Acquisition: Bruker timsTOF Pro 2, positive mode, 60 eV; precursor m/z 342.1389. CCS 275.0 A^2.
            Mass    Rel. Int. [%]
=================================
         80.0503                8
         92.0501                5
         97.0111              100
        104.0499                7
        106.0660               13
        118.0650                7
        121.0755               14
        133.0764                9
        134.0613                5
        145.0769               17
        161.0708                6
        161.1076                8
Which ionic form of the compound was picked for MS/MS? [M+H]+. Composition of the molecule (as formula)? C17H19N5OS. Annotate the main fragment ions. 161.1076 C10H13N2+, 145.0769 C9H9N2+, 133.0764 C8H9N2+, 121.0755 C7H9N2+, 106.0660 C7H8N+, 104.0499 C7H6N+, 97.0111 C5H5S+, 80.0503 C5H6N+. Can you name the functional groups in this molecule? amide, pyridine, thiophene. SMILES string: CCN(C(=O)c1cn(Cc2cccs2)nn1)C(C)c1ccncc1.
